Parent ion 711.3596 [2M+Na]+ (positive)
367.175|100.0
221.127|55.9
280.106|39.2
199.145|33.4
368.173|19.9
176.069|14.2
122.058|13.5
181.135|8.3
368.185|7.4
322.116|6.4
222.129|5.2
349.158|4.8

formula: C18H24N4O3
fragments: 367.175 C18H24N4NaO3+, 280.106 C14H15N3NaO2+, 221.127 C10H18N2NaO2+
smiles: CN(C)C(=O)CC1(O)CCCN(Cc2nc(-c3ccccc3)no2)C1
instrument: Bruker timsTOF Pro 2
collision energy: 60 eV
ccs: 254.7
